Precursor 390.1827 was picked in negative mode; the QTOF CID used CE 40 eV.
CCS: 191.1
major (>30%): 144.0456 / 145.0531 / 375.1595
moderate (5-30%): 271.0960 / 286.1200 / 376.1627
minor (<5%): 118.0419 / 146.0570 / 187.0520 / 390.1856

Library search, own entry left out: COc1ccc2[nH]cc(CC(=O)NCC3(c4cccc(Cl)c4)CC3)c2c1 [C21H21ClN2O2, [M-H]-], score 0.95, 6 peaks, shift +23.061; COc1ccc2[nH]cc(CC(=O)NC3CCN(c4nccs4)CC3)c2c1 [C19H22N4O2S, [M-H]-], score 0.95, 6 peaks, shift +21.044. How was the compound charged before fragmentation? [M-H]-. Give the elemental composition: C23H25N3O3. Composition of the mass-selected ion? C23H24N3O3-. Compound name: 2-(5-methoxy-1H-indol-3-yl)-N-{1-[(4-methylphenyl)methyl]-2-oxopyrrolidin-3-yl}acetamide. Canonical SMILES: C(C(=O)NC1CCN(Cc2ccc(C)cc2)C1=O)c1c[nH]c2ccc(OC)cc12.
